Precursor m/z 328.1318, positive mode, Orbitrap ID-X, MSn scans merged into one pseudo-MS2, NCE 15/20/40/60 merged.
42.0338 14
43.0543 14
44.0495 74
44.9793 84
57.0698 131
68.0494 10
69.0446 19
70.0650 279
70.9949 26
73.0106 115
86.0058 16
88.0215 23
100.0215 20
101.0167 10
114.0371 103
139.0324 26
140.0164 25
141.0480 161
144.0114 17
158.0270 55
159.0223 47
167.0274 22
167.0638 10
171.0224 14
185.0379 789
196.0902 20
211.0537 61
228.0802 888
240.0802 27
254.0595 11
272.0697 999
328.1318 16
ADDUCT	[M+H]+
NEUTRAL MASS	327.1253
FORMULA	C14H21N3O4S
NEUTRAL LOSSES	C4H8 (butene) to 272.0697; C5H8O2 (a Boc group, as isobutene + CO2) to 228.0802
SMILES	Cc1nc(N2CCN(C(=O)OC(C)(C)C)CC2)sc1C(=O)O
